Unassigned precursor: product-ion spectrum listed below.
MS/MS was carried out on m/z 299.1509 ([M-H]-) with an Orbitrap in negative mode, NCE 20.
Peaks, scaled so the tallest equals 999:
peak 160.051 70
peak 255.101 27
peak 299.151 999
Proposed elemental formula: C16H20N4O2. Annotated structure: CC(C)CC1C(=O)NCCN1C(=O)c1cc2cnccc2[nH]1.
